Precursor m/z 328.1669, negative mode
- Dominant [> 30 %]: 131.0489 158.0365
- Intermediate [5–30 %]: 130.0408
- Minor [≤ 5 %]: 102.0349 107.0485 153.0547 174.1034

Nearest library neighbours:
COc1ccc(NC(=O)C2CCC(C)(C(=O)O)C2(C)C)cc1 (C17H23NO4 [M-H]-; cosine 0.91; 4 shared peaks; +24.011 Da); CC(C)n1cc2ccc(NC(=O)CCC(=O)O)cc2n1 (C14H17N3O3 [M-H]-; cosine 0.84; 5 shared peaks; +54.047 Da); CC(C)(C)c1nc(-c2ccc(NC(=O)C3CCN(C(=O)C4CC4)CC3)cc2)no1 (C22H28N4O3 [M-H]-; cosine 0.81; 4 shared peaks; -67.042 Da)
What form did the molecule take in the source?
[M-H]-
Possible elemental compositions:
C18H23N3O3 (+0.7 ppm), C18H26ClF2N (+6.1 ppm), C14H19N9O (+8.9 ppm), C15H27N3O3S (-9.5 ppm); 35 CHNOPSFCl formulas within 10 ppm
Composition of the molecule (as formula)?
C18H23N3O3
Connectivity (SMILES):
CC(C)n1cc2cc(NC(=O)C3CCC(C(=O)O)CC3)ccc2n1
Which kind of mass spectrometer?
Bruker timsTOF Pro 2
Which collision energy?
60 eV
CCS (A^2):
201.2
